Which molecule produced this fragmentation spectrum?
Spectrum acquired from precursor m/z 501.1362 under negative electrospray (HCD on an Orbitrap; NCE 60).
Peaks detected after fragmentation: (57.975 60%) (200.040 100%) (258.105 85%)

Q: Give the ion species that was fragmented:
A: [M+HCOO]-
Q: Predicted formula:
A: C23H25ClN4O2S
Q: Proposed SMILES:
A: COc1ccc(NC(=O)CSC2=NC3(CCN(C)CC3)N=C2c2ccccc2)cc1Cl
